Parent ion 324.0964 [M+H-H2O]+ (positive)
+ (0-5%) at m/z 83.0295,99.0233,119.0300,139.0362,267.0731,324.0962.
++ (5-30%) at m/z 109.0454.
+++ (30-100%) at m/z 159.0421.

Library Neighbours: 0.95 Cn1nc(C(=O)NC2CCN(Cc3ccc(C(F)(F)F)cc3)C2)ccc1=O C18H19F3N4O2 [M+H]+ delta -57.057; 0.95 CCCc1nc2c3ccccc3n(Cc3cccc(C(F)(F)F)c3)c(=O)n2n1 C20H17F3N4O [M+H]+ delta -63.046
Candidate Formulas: C15H14F3N3O3 (+2.8 ppm), C10H21ClN5O4P (-6.7 ppm), C14H16FN3O6 (-7.7 ppm); 82 CHNOPSFCl formulas within 10 ppm
Formula: C15H14F3N3O3
Fragments: 159.0421 C8H6F3+, 109.0454 C7H6F+
Groups: carboxylic acid, amide, benzene ring, pyrazole, trifluoromethyl
Smiles: OC(=O)c1cnn(C)c1C(=O)N(C)Cc1cccc(C(F)(F)F)c1
Instrument: Bruker timsTOF Pro 2
Collision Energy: 20/40/60 eV combined
Ccs: 170.4
